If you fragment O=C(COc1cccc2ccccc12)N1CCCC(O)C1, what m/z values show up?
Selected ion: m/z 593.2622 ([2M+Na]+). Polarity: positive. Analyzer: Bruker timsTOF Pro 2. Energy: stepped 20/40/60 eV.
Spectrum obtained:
large, > 30 %: 308.126 [C17H19NNaO3+]
medium, 5–30 %: 200.074
small, ≤ 5 %: 104.063
CCS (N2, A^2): 235.2
